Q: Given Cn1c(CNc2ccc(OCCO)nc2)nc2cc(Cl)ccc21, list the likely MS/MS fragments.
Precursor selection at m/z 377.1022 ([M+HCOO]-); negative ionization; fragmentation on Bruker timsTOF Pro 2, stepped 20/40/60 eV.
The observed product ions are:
121.041 37 C6H5N2O-
126.019 2
165.023 33 C8H6ClN2-
285.054 8 C14H10ClN4O-
285.092 3 C15H14ClN4-
286.061 5
331.098 100 C16H16ClN4O2-
Collision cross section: 193.4
